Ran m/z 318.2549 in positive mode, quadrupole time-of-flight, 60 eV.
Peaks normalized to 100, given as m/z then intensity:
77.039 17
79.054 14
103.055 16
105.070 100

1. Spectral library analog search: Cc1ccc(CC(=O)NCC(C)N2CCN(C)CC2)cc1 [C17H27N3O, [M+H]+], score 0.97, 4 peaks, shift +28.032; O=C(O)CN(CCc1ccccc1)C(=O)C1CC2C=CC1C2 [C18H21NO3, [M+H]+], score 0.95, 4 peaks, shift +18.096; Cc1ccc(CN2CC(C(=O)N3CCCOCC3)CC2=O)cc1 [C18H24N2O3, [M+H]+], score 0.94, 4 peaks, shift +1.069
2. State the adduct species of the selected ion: [M+H]+
3. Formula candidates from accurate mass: C16H32FN3O2 (-0.7 ppm), C17H36NO2P (-2.3 ppm), C19H31N3O (+2.9 ppm), C12H28FN9 (+7.7 ppm), C16H35N3OS (-7.8 ppm); 6 CHNOPSFCl formulas within 10 ppm
4. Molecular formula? C19H31N3O
5. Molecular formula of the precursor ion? C19H32N3O+
6. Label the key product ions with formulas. 105.070 C8H9+, 103.055 C8H7+, 79.054 C6H7+, 77.039 C6H5+
7. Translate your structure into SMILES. Cc1ccc(CN2CCC(CNC(=O)N(C)C(C)C)CC2)cc1
